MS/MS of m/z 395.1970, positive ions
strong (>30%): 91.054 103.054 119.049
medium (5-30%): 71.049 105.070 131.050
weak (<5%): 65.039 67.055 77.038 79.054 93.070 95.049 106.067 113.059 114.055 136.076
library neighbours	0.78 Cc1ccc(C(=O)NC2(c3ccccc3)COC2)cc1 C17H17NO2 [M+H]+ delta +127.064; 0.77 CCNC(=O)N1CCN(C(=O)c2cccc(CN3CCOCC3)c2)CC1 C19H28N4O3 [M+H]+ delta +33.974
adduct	[M+H]+
formula	C23H26N2O4
fragments	131.050 C9H7O+, 119.049 C8H7O+, 103.054 C8H7+, 91.054 C7H7+, 71.049 C4H7O+
smiles	Cc1ccc(C(=O)NC(CC(=O)NC2(CC(=O)O)CCC2)c2ccccc2)cc1
instrument	Bruker timsTOF Pro 2
collision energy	60 eV
ccs	204.2
